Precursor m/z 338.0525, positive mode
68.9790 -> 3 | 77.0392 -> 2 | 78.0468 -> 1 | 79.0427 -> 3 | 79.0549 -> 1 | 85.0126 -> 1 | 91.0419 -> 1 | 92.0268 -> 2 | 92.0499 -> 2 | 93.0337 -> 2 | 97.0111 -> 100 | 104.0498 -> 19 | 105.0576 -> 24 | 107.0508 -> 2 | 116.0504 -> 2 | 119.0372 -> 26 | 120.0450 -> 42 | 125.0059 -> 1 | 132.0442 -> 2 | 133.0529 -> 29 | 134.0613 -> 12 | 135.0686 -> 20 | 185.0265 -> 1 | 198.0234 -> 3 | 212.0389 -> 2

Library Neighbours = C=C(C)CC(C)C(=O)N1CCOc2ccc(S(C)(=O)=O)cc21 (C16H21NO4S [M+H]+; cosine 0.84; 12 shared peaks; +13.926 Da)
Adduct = [M+H]+
Neutral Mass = 337.0442
Formula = C15H15NO4S2
Fragments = 135.0686 C8H9NO+; 133.0529 C8H7NO+; 105.0576 C7H7N+; 104.0498 C7H6N+; 97.0111 C5H5S+
Smiles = CS(=O)(=O)c1ccc2c(c1)N(C(=O)Cc1cccs1)CCO2
Name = 1-(6-methanesulfonyl-3,4-dihydro-2H-1,4-benzoxazin-4-yl)-2-(thiophen-2-yl)ethan-1-one
Instrument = Bruker timsTOF Pro 2
Collision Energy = 60 eV
Ccs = 181.1
